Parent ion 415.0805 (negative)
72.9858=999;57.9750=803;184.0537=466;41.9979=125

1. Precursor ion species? [M+Cl]-
2. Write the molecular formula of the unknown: C17H18F2N4O2S
3. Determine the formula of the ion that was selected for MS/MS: C17H18ClF2N4O2S-
4. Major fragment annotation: 41.9979 CNO-
5. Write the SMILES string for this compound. O=C(Nc1nnc(C2CCOCC2)s1)NC1CC1c1c(F)cccc1F
6. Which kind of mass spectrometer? Orbitrap ID-X
7. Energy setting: NCE 60
